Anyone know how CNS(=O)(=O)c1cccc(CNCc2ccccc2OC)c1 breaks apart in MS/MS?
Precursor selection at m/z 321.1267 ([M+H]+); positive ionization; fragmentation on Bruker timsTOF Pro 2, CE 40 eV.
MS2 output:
strong (>30%): 91.055 [C7H7+] 121.065 [C8H9O+]
medium (5-30%): 93.070 [C7H9+]
weak (<5%): 65.039 [C5H5+]
Ion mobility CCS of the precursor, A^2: 175.4
